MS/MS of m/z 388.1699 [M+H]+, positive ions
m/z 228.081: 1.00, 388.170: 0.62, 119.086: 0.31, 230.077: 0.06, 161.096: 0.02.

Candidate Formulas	C20H25N3O3S (+2.5 ppm), C18H27FNO5P (+4.0 ppm), C17H21N7O4 (-7.4 ppm); 95 CHNOPSFCl formulas within 10 ppm
Formula	C20H25N3O3S
Fragments	119.086 C9H11+
Groups	amide, sulfonamide, benzene ring, pyridine, piperazine
Smiles	CC(C)(CC(=O)N1CCN(S(=O)(=O)c2cccnc2)CC1)c1ccccc1
Instrument	Bruker timsTOF Pro 2
Collision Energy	20 eV
Ccs	183.0
